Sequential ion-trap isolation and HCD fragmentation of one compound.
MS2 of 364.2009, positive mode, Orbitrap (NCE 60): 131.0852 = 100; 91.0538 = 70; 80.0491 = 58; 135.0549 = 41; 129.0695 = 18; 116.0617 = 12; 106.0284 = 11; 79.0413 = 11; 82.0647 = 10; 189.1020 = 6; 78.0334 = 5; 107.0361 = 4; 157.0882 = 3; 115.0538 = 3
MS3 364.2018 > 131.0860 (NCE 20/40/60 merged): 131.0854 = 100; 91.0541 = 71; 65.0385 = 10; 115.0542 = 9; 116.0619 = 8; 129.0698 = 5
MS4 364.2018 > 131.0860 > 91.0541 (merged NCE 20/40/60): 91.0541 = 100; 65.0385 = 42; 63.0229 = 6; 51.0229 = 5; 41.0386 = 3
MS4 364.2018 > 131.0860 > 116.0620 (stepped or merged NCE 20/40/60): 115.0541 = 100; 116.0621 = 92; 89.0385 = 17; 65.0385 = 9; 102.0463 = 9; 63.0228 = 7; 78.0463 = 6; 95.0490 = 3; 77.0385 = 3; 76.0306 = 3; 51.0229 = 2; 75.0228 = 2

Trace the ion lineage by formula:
C22H26N3O2+ -(C12H15N3O2)-> C10H11+ -(C3H4)-> C7H7+
C22H26N3O2+ -(C12H15N3O2)-> C10H11+ -(CH3)-> C9H8+
{"adduct": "[M+H]+", "formula": "C22H25N3O2", "smiles": "Cc1ccccc1C1(C(=O)NC2CCN(C(=O)c3ccncc3)CC2)CC1"}
